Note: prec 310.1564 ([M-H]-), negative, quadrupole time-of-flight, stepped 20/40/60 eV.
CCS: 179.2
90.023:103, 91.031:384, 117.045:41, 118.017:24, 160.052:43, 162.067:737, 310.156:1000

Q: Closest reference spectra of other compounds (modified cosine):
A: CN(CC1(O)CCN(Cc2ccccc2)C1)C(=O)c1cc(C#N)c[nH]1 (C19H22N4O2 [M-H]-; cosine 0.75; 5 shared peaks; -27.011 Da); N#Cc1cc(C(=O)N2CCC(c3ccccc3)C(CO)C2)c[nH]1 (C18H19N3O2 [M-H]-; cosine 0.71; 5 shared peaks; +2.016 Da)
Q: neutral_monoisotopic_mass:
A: 311.1634
Q: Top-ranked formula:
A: C18H21N3O2
Q: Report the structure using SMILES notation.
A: CCN(C(=O)c1cc(C#N)c[nH]1)C(C)Cc1ccc(OC)cc1
